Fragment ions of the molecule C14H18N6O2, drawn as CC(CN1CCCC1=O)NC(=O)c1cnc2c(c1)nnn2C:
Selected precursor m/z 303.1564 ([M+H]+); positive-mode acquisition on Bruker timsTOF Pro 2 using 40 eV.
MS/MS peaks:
{(190.098, 87),(161.046, 95),(133.040, 999),(126.092, 384),(125.108, 425),(106.029, 146),(105.045, 291),(98.097, 65),(93.022, 23),(78.034, 157),(69.034, 50),(64.019, 38)}
